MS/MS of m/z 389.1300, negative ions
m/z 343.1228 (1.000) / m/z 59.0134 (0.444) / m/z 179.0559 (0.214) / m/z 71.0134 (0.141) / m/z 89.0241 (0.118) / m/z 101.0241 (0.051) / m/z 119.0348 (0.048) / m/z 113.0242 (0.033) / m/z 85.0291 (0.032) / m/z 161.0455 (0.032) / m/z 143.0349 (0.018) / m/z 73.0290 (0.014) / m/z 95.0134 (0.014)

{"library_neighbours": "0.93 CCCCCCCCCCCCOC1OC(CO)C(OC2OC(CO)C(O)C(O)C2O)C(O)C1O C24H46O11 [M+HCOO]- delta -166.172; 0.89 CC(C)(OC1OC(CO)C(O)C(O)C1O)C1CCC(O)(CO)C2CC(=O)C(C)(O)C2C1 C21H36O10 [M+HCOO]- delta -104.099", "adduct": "[M+HCOO]-", "neutral_mass": "344.1319", "formula": "C12H24O11", "fragments": "343.1228 C12H23O11-; 179.0559 C6H11O6-; 59.0134 C2H3O2-", "diagnostic_ions": "113.0242 = hexuronic-acid or hexose ring fragment; 59.0134 = acetate or sugar cross-ring ion", "class": "Lipids and lipid-like molecules > Fatty Acyls > Fatty acyl glycosides", "np_class": "Carbohydrates > Saccharides", "smiles": "OCC(O)C(O)C(OC1OC(CO)C(O)C(O)C1O)C(O)CO", "instrument": "Orbitrap ID-X", "collision_energy": "stepped or merged NCE 15/20/60"}
